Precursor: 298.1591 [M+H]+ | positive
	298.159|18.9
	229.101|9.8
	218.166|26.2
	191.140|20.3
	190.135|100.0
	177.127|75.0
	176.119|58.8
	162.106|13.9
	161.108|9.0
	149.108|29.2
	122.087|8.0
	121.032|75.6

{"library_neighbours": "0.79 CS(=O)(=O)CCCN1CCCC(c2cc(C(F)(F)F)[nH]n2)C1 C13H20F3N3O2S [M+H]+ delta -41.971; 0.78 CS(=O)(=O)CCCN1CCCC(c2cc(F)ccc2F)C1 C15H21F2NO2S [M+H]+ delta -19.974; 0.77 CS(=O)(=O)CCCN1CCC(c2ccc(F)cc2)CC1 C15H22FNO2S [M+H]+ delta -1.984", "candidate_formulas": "C14H23N3O2S (+2.4 ppm), C12H28NO3PS (-3.1 ppm), C13H25ClFNO3 (+3.8 ppm), C9H24ClN7S (+5.3 ppm), C15H24NO3P (+8.2 ppm); 21 CHNOPSFCl formulas within 10 ppm", "formula": "C14H23N3O2S", "fragments": "218.166 C13H20N3+; 190.135 C11H16N3+; 176.119 C10H14N3+; 161.108 C10H13N2+; 149.108 C9H13N2+; 121.032 C4H9O2S+", "rdbe": "5", "groups": "sulfone, tertiary amine, pyrimidine", "smiles": "CC(C)c1ncc2c(n1)CN(CCCS(C)(=O)=O)CC2", "instrument": "Bruker timsTOF Pro 2", "collision_energy": "40 eV", "ccs": "173.0"}
